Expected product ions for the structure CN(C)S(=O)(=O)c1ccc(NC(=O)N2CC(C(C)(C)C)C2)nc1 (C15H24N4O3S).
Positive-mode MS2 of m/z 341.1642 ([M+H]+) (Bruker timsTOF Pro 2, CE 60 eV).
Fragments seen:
77.0264=10,78.0346=21,82.0656=2,92.0374=6,93.0446=3,94.0296=3,98.0971=8,108.0116=10,108.0322=10,109.0402=22,114.1284=4,120.0326=100,121.0400=44,136.0274=14,137.0351=27,185.0023=12,228.0444=7
